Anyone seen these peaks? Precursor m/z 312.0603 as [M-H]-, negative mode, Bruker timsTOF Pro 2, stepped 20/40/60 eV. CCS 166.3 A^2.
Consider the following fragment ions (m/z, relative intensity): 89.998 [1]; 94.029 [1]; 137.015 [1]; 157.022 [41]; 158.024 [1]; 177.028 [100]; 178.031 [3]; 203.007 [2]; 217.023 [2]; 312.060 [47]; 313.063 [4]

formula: C13H10F3N3O3
smiles: O=C(Cn1ccccc1=O)Nc1cc(C(F)(F)F)c[nH]c1=O
